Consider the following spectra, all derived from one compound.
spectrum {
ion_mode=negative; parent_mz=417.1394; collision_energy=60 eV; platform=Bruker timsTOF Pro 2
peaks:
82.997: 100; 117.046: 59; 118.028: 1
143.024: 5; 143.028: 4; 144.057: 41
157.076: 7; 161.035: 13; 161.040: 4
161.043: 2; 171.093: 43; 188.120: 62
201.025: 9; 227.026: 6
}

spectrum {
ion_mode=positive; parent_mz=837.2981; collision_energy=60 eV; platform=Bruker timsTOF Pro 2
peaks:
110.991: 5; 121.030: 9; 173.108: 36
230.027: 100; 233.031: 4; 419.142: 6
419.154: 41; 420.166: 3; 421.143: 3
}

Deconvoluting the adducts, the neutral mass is 418.1467 from 417.1394 as [M-H]-, 418.1454 from 837.2981 as [2M+H]+.
formula	C23H22N4O2S
fragments	from the [M-H]- precursor, 188.120 C11H14N3-; 171.093 C11H11N2-; 144.057 C8H6N3-; 117.046 C7H5N2-; 82.997 C4H3S-
smiles	CC(C)C(NC(=O)c1ccc(NC(=O)c2cccs2)cc1)c1nc2ccccc2[nH]1
